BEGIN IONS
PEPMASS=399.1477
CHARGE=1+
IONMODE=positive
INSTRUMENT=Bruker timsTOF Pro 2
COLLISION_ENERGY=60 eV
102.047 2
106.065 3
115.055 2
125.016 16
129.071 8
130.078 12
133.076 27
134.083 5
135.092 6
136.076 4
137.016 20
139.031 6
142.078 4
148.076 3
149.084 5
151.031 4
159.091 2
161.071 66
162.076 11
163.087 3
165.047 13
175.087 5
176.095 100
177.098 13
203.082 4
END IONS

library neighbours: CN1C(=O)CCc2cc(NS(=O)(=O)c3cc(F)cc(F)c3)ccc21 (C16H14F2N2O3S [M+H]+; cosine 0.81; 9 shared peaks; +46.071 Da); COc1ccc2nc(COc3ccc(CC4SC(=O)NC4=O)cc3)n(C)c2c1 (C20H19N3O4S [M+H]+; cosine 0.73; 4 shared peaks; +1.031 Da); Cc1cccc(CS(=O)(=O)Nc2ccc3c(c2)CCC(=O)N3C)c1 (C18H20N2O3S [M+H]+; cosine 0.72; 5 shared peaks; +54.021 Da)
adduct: [M+H]+
candidate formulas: C22H23ClN2O3 (+1.8 ppm), C26H23O2P (-7.9 ppm), C18H19ClN8O (+8.5 ppm); 149 CHNOPSFCl formulas within 10 ppm
formula: C22H23ClN2O3
smiles: CN1C(=O)CCc2cc(NC(=O)C3(c4ccc(Cl)cc4)CCOCC3)ccc21
